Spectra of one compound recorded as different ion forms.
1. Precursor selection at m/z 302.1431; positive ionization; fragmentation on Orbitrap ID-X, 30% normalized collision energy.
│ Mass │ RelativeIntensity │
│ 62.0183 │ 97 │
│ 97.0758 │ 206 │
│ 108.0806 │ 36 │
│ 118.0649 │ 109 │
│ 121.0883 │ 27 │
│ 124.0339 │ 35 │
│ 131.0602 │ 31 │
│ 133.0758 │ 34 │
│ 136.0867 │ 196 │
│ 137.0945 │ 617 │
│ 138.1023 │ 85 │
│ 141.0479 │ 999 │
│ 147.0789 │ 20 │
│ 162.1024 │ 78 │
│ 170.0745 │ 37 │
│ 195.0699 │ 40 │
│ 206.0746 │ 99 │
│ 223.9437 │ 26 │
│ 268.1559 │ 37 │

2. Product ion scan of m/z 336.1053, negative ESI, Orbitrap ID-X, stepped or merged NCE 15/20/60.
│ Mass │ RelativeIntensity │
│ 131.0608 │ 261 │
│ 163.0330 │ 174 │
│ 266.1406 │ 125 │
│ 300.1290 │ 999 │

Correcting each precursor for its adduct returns 301.1358 from 302.1431 as [M+H]+; 301.1359 from 336.1053 as [M+Cl]-.
State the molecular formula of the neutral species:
C15H19N5S
Fragment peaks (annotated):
from the [M+H]+ precursor, 195.0699 C8H11N4S+; 138.1023 C7H12N3+; 137.0945 C7H11N3+; 136.0867 C7H10N3+; 108.0806 C7H10N+
Inferred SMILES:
Cc1ccc(NC(=S)NN(C)c2nc(C)cnc2C)cc1
